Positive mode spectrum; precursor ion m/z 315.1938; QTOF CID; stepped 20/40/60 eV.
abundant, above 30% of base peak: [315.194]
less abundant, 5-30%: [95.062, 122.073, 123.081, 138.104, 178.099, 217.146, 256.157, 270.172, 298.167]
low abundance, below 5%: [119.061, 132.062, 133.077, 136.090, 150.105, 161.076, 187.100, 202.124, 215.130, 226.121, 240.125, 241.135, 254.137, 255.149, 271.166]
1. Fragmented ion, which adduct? [M+H]+
2. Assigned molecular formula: C16H22N6O
3. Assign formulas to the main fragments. 298.167 C16H20N5O+; 270.172 C15H20N5+; 178.099 C9H12N3O+; 138.104 C7H12N3+; 122.073 C6H8N3+
4. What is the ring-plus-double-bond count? 9
5. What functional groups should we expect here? lactam, pyrazole, pyrimidine
6. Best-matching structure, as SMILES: CC(C)c1cc(NC2CCC(=O)NC2c2cnn(C)c2)ncn1
